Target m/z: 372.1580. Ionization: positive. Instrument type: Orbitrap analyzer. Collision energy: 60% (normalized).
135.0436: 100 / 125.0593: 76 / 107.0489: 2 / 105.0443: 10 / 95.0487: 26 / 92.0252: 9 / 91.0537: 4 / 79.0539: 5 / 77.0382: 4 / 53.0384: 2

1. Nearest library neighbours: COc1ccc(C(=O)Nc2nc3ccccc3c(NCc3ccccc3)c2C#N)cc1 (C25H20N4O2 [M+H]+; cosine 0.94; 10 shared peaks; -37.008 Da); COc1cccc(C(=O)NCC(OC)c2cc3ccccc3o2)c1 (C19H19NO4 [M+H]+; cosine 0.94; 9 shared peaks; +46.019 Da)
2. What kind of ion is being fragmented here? [M+H-H2O]+
3. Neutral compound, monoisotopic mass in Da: 389.1627
4. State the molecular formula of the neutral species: C24H23NO4
5. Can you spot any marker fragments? 135.0436 = methylenedioxybenzyl or methoxybenzoyl, 77.0382 = phenyl
6. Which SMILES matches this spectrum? CCC(Oc1cccc(NC(=O)c2cccc(OC)c2)c1)C(=O)c1ccccc1
